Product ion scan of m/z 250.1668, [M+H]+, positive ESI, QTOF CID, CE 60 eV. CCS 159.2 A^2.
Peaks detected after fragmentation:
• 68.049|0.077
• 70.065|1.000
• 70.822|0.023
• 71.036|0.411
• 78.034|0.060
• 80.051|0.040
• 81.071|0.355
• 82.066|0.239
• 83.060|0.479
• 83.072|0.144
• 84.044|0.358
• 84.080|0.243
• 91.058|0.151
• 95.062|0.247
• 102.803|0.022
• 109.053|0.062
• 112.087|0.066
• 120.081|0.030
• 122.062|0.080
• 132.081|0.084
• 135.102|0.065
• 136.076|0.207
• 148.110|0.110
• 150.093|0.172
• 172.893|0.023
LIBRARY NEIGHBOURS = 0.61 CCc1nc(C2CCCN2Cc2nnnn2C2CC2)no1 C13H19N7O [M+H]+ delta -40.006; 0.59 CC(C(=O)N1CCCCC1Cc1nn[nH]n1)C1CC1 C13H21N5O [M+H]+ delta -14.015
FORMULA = C12H19N5O
SMILES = CC1(C)CC(C(=O)N2CCCC2c2nnn[nH]2)C1
